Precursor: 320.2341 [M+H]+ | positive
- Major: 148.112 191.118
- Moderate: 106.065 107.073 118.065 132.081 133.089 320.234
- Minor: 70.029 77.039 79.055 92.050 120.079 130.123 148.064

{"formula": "C18H29N3O2", "fragments": "191.118 C11H15N2O+; 148.112 C10H14N+; 132.081 C9H10N+; 107.073 C7H9N+; 106.065 C7H8N+", "groups": "urea, pyridine, morpholine", "smiles": "CCC1(C)CN(C(=O)NC(c2ncccc2C)C(C)C)CCO1", "instrument": "Bruker timsTOF Pro 2", "collision_energy": "stepped 20/40/60 eV", "ccs": "180.3"}
